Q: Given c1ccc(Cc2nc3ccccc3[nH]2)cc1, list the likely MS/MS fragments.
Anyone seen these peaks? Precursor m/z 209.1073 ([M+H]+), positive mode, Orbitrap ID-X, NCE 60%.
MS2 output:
65.038	8
91.054	100	C7H7+
92.049	2
104.049	23
131.060	70	C8H7N2+
209.107	2	C14H13N2+
